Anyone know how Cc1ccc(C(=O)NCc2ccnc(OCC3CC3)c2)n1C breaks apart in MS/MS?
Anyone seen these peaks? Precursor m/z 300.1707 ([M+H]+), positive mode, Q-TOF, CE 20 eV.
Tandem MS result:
strong (>30%):
246.124 [C13H16N3O2+]
medium (5-30%):
96.081 [C6H10N+], 122.061 [C7H8NO+], 150.128, 300.171 [C17H22N3O2+]
weak (<5%):
108.081 [C7H10N+], 151.051 [C7H7N2O2+]
Ion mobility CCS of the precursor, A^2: 175.9
